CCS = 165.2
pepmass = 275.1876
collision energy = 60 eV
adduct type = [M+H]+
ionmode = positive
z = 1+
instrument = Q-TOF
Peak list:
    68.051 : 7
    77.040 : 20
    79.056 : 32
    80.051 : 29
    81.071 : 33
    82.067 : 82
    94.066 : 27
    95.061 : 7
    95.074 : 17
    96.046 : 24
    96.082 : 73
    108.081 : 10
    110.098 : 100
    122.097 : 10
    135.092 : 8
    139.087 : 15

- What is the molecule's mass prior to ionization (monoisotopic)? 274.1794
- Which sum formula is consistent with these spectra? C15H22N4O
- Assign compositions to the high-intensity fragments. 110.098 C7H12N+; 96.082 C6H10N+; 82.067 C5H8N+; 81.071 C6H9+; 79.056 C6H7+
- 2D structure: Cc1cnn(CC2CCCCN2Cc2cc(C)on2)c1
